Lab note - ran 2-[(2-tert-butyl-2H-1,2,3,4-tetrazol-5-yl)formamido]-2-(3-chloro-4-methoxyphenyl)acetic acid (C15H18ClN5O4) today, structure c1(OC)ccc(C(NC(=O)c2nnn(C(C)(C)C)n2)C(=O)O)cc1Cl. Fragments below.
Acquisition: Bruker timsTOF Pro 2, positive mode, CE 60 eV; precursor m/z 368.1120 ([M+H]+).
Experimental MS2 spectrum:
77.0406 47
78.0469 74
107.0494 46
108.0574 1000
117.0445 51
128.0022 84
136.0510 41
143.0251 421
149.0243 382
164.0472 224
171.0221 215
199.0159 40
CCS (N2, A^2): 203.4
